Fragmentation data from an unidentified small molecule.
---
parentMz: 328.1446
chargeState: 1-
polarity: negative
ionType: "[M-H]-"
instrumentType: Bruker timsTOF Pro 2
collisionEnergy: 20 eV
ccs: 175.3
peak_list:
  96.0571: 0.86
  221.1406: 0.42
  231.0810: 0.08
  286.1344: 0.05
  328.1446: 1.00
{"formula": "C13H23N5O3S", "smiles": "O=S(C)(=O)NCCC(=O)N1CCCC(n2nc(C)nc2C)C1"}
